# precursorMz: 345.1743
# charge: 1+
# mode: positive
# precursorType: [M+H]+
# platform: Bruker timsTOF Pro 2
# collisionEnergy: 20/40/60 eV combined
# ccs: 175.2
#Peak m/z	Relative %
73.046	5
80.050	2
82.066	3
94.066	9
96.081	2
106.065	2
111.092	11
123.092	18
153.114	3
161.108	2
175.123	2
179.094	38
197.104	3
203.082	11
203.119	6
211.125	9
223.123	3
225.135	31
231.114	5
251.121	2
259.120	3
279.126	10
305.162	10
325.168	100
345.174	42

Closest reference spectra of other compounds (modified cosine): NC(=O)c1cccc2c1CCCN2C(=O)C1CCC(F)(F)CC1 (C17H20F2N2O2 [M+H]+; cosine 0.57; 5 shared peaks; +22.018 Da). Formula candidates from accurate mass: C18H24N4OS (-0.2 ppm), C15H22F2N4O3 (+3.0 ppm), C17H28O5S (+3.7 ppm), C14H30ClFN2O2S (-8.8 ppm); 49 CHNOPSFCl formulas within 10 ppm. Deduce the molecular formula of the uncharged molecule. C15H22F2N4O3. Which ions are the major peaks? 325.168 C15H22FN4O3+; 305.162 C15H21N4O3+; 94.066 C6H8N+. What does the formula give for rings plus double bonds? 6. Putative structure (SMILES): CCOC(=O)c1nc(C2CCN(C(=O)CCC(C)(F)F)CC2)n[nH]1.
